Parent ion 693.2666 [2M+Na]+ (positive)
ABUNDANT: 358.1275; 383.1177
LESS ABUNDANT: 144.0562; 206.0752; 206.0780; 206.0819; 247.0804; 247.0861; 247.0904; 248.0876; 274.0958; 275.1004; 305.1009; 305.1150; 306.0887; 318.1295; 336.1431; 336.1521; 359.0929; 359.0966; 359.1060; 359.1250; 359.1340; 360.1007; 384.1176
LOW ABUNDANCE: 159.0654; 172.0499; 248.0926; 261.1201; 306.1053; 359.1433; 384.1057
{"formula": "C18H17N5O2", "smiles": "CNC(=O)c1cccc(NC(=O)c2cc(-n3cccn3)ccn2)c1C", "name": "N-[2-methyl-3-(methylcarbamoyl)phenyl]-4-(1H-pyrazol-1-yl)pyridine-2-carboxamide", "instrument": "Bruker timsTOF Pro 2", "collision_energy": "60 eV", "ccs": "254.2"}
